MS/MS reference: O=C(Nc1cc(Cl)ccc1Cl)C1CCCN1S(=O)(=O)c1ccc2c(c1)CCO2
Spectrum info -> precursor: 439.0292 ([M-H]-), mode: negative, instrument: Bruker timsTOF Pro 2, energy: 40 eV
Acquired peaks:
119.050	13
159.973	15
183.012	100
198.022	3
439.030	12
CCS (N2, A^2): 185.3
